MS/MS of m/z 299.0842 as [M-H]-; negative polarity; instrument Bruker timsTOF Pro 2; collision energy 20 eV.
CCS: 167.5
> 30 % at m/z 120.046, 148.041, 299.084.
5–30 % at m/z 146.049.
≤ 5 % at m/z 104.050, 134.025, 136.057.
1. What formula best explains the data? C16H13FN2O3
2. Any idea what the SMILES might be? O=C(Cn1c(=O)oc2ccccc21)NCc1ccc(F)cc1
